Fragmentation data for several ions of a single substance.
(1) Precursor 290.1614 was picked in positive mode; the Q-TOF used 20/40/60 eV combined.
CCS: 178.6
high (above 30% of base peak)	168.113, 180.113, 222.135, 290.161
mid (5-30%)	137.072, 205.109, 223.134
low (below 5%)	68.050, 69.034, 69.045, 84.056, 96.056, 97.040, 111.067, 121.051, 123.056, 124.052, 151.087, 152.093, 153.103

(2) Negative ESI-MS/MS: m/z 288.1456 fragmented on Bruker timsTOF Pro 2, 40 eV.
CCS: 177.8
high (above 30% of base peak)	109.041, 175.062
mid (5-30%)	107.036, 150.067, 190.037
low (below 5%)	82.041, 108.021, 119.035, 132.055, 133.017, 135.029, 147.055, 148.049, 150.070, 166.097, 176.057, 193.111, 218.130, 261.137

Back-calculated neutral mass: 289.1541 from 290.1614 as [M+H]+; 289.1529 from 288.1456 as [M-H]-.
Question: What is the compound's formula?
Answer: C14H19N5O2
Question: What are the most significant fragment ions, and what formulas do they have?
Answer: from the [M-H]- precursor, 190.037 C7H4N5O2-, 175.062 C8H7N4O-, 150.067 C7H8N3O-, 109.041 C5H5N2O-, 108.021 C4H2N3O-
Question: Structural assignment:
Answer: CC(C)(C)C(=O)Nc1cnn(Cc2noc(C3CC3)n2)c1
